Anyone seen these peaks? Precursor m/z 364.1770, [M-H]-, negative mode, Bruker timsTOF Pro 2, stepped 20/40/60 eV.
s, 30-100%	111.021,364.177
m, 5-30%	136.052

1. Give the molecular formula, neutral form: C20H23N5O2
2. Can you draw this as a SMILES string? [nH]1ccc(C(=O)N2CCOCC2c2c(C)nn(Cc3ccccc3)c2C)n1
3. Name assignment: 3-(1-benzyl-3,5-dimethyl-1H-pyrazol-4-yl)-4-(1H-pyrazole-3-carbonyl)morpholine
